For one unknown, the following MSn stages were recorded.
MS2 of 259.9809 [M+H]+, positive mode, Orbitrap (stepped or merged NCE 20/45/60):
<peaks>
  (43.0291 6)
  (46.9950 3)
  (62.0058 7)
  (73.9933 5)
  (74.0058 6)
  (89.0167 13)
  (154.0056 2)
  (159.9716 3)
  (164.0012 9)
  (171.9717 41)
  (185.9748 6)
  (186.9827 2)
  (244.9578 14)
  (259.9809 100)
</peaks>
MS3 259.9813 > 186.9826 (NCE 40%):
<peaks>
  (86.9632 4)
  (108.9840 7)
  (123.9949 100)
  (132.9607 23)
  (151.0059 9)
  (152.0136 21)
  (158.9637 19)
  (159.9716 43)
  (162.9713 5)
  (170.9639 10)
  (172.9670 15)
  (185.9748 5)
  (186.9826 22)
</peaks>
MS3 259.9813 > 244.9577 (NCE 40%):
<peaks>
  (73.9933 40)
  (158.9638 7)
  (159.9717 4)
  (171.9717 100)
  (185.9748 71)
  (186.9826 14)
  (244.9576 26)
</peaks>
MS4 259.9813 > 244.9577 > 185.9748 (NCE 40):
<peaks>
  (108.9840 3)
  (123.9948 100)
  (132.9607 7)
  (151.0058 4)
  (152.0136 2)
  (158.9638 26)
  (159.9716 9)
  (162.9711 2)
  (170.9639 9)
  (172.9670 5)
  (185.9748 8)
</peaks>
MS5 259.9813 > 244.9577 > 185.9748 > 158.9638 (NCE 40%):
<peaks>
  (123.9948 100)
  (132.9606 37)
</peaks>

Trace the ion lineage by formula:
C9H8Cl2N3S+ -(CH3)-> C8H5Cl2N3S+ -(CHNS)-> C7H4Cl2N2+ -(CHN)-> C6H3Cl2N+
1. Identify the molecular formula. C9H7Cl2N3S
2. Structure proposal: CSc1n[nH]c(-c2ccc(Cl)cc2Cl)n1
